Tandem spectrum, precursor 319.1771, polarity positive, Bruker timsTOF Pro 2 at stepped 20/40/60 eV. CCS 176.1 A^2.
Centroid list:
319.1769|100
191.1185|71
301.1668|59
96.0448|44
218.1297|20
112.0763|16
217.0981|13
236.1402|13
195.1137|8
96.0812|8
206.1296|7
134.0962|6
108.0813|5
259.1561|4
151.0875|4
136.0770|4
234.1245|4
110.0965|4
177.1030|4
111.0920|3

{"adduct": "[M+H]+", "neutral_mass": "318.1692", "precursor_ion": "C16H23N4O3+", "fragments": "301.1668 C16H21N4O2+; 236.1402 C12H18N3O2+; 218.1297 C12H16N3O+; 217.0981 C12H13N2O2+; 195.1137 C10H15N2O2+; 191.1185 C11H15N2O+; 112.0763 C6H10NO+; 96.0448 C5H6NO+", "neutral_losses": "H2O (water) to 301.1668", "formula": "C16H22N4O3", "rdbe": "8", "groups": "alcohol; tertiary amine; piperidine", "smiles": "Cc1cc(CN2CCCC(O)(Cc3nc(C4CC4)no3)C2)on1"}
